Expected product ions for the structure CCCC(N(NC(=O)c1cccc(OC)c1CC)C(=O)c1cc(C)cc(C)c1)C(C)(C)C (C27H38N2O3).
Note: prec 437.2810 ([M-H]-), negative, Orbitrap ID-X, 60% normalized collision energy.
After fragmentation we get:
{"m_z": [105.0705,149.0604],
 "intensity": [68,100],
 "label": ["C8H9-","C9H9O2-"]}
